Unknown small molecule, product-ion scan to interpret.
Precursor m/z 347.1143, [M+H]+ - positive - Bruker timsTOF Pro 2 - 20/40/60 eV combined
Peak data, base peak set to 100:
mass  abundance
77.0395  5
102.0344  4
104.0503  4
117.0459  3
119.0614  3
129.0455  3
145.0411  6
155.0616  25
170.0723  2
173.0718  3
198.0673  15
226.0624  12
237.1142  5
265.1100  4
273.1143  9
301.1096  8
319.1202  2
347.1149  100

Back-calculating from [M+H]+, 347.1143 - 1.0073 yields a neutral mass of 346.1070 Da.
The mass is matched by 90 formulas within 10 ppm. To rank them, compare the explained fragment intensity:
C19H14N4O3 +1.3 ppm, 100%
C16H15FN4O4 -2.1 ppm, 100%
C17H19N2O4P -3.5 ppm, 100%
Coverage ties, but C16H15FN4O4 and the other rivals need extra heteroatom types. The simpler C19H14N4O3 is right (+1.3 ppm; RDBE 15).
Fragment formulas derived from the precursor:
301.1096 C18H13N4O+, loss of formic acid (or H2O + CO) (CH2O2)
273.1143 C17H13N4+, loss of C2H2O3
77.0395 C6H5+, loss of C13H10N4O3; phenyl
Fragment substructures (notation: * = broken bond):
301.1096 *CCc1nc2ccccc2c2nc(=O)c(-c3ccccc3)nn12
77.0395 *c1ccccc1
Spectrum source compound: O=C(O)CCc1nc2ccccc2c2nc(=O)c(-c3ccccc3)nn12, C19H14N4O3.
